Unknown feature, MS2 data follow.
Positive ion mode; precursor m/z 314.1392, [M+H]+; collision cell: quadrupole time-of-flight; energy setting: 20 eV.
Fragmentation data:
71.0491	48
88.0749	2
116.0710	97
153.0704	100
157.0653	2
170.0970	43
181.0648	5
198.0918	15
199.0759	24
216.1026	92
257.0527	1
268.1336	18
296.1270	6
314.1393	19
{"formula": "C18H19NO4", "smiles": "O=C(O)C(Cc1cccc2ccccc12)NC(=O)C1CCCO1"}
